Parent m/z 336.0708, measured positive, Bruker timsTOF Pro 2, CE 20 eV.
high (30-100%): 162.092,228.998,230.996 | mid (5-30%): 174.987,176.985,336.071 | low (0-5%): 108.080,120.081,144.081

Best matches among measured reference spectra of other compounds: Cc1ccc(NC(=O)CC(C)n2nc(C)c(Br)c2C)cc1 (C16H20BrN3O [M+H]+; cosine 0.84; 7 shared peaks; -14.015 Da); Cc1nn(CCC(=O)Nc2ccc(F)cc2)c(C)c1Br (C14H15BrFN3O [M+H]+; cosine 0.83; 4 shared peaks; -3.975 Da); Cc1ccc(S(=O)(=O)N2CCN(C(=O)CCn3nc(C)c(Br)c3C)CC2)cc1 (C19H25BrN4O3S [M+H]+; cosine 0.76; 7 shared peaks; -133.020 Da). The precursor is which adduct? [M+H]+. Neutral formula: C15H18BrN3O. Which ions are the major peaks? 228.998 C8H10BrN2O+; 174.987 C5H8BrN2+; 162.092 C10H12NO+. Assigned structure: Cc1ccc(NC(=O)CCn2nc(C)c(Br)c2C)cc1.
